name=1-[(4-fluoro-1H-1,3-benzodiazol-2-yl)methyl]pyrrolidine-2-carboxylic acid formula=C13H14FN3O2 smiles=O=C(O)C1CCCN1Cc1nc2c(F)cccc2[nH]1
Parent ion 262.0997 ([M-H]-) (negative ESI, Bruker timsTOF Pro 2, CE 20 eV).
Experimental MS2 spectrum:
114.056:8[C5H8NO2-] 148.045:18[C8H5FN2-] 190.079:82[C10H9FN3-] 218.110:16[C12H13FN3-] 262.100:100[C13H13FN3O2-]
